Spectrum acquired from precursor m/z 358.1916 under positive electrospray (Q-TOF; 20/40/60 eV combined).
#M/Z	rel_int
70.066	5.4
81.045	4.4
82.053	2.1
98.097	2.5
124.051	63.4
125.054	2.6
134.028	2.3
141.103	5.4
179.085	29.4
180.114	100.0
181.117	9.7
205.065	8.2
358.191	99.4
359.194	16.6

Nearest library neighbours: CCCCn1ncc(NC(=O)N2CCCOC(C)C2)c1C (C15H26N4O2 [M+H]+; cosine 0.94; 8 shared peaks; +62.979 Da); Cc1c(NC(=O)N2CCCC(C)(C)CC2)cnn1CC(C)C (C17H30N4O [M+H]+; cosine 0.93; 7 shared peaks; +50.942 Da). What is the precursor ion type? [M+H]+. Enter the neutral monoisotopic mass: 357.1835. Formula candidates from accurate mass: C15H27N5O3S (+2.4 ppm), C17H25F2N3O3 (-5.8 ppm), C14H31NO7S (+6.2 ppm), C12H29Cl2N7O (+9.1 ppm); 46 CHNOPSFCl formulas within 10 ppm. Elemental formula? C15H27N5O3S. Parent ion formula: C15H28N5O3S+. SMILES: n1cc(NC(=O)N2CCC(S(=O)(=O)NCC)C2)c(C)n1CCCC.
